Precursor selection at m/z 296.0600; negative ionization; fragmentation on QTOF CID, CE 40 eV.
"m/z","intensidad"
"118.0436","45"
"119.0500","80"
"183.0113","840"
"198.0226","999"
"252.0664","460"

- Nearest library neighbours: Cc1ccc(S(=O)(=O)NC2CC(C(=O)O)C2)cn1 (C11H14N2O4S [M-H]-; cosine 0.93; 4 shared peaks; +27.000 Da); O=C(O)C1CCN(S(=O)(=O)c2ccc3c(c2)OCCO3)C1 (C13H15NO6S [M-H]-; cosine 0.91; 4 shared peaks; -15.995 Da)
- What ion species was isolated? [M-H]-
- Formulas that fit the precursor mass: C13H15NO5S (+0.6 ppm), C17H15NS2 (+9.0 ppm), C9H11N7O3S (+9.7 ppm); 46 CHNOPSFCl formulas within 10 ppm
- Which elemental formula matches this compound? C13H15NO5S
- Which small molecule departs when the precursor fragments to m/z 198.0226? C5H6O2
- Please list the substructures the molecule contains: carboxylic acid, sulfonamide, benzene ring, pyrrolidine
- Give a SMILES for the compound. O=S(=O)(c1ccc2c(c1)CCO2)N1CCC(C(=O)O)C1
